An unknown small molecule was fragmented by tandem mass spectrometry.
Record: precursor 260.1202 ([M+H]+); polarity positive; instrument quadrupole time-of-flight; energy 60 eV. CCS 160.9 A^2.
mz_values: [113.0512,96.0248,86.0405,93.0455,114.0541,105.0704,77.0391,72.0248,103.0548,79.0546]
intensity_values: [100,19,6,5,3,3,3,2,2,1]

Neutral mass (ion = [M+H]+): 260.1202 - 1.0073 = 259.1129 Da.
Note: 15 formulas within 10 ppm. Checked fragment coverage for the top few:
C11H15F2N3O2 -1.2 ppm, 100%
C12H19FNO2P -3.2 ppm, 100%
C14H14FN3O +3.2 ppm, 98%
C7H11F2N9 +9.2 ppm, 100%
Tied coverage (C14H14FN3O / C7H11F2N9). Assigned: C14H14FN3O | +3.2 ppm | RDBE 9
Main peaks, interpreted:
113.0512 C5H6FN2+, loss of C9H9NO
96.0248 C5H3FN+, loss of C9H12N2O
So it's CC(NC(=O)Nc1ccncc1F)c1ccccc1, which fits C14H14FN3O.
